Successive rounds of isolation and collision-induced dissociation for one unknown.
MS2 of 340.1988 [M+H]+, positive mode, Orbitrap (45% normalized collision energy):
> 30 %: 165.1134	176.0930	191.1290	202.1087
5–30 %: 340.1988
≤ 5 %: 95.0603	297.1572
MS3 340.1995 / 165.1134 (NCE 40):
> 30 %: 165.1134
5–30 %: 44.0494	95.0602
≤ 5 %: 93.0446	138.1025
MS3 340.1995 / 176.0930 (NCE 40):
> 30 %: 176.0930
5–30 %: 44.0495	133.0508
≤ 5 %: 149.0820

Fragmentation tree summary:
C16H22N9+, minus C8H9N5 gives C8H13N4+
C16H22N9+, minus C8H12N4 gives C8H10N5+
Formula: C16H21N9
Smiles: N1(c2ncnc3c2cnn3C)CCN(c2cc(N(C)C)ncn2)CC1
